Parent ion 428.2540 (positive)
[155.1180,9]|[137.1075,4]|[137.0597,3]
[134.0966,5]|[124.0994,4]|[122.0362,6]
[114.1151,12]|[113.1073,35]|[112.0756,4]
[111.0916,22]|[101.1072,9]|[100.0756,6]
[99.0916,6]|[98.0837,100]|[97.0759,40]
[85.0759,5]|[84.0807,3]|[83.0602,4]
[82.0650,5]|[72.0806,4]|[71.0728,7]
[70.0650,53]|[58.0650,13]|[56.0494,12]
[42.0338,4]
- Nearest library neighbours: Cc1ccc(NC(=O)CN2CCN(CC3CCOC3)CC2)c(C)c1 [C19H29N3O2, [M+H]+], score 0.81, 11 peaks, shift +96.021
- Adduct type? [M+H]+
- Elemental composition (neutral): C24H33N3O4
- Annotated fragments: 98.0837 C5H10N2+, 97.0759 C5H9N2+, 70.0650 C4H8N+
- Library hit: ranolazine
- SMILES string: COc1ccccc1OCC(O)CN1CCN(CC(=O)Nc2c(C)cccc2C)CC1
- Which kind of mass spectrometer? Orbitrap ID-X
- Which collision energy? NCE 60
